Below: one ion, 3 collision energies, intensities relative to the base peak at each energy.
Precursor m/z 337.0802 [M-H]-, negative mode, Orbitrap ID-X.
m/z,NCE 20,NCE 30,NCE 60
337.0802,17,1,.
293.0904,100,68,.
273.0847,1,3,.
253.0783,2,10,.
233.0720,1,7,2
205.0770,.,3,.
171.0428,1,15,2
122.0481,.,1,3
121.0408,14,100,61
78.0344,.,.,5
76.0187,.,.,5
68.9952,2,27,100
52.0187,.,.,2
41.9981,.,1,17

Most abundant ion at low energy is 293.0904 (C15H12F3N2O-); at high energy it is 68.9952 (CF3-).
FRAGMENTS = 293.0904 C15H12F3N2O-; 253.0783 C15H10FN2O-; 171.0428 C9H6F3-; 121.0408 C6H5N2O-; 68.9952 CF3-; 41.9981 CNO-
FORMULA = C16H13F3N2O3
SMILES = O=C(O)c1ccc(C(=O)NC(CC(F)(F)F)c2ccccc2)nc1
